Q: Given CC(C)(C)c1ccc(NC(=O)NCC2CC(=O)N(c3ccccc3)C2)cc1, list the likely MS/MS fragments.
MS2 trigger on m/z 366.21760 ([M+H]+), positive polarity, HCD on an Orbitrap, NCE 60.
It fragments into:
55.05393 [0.19] 94.06470 [0.36] 98.05959 [0.75] 106.06472 [0.21] 150.12732 [1.00] 174.09105 [0.54] 191.11754 [0.14] 217.09698 [0.17]
